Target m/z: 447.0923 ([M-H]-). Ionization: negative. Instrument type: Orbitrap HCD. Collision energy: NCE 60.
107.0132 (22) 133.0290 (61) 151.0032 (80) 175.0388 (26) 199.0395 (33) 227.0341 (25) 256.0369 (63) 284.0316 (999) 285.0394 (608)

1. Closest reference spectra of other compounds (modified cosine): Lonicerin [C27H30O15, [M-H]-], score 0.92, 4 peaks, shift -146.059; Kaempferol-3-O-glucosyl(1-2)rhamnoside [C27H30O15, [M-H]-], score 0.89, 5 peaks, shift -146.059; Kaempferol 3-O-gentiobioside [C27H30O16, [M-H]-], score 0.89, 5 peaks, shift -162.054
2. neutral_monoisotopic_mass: 448.1006
3. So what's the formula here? C21H20O11
4. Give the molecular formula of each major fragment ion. 285.0394 C15H9O6-, 284.0316 C15H8O6-, 151.0032 C7H3O4-
5. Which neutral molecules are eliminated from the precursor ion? C6H10O5 (an anhydrohexose) to 285.0394
6. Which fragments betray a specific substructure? 151.0032 = flavonoid A-ring RDA ion (1,3A-)
7. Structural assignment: O=c1cc(-c2ccc(O)c(O)c2)oc2cc(OC3OC(CO)C(O)C(O)C3O)cc(O)c12
8. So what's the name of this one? Cynaroside
